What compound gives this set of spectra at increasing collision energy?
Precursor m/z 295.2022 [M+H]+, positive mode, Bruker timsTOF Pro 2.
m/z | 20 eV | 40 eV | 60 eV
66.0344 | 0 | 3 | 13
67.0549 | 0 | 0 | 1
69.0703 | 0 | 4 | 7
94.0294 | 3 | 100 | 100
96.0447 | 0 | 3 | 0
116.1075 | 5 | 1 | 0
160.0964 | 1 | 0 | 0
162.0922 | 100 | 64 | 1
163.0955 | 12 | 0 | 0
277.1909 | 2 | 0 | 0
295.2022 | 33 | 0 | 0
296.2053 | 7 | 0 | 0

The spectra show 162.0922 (C10H12NO+) as the strongest signal at low energy, with 94.0294 (C5H4NO+) taking its place at high energy.
formula	C16H26N2O3
smiles	CN(CC(C)(CO)CO)C(=O)c1cccn1C1CCCC1
name	1-cyclopentyl-N-[3-hydroxy-2-(hydroxymethyl)-2-methylpropyl]-N-methyl-1H-pyrrole-2-carboxamide
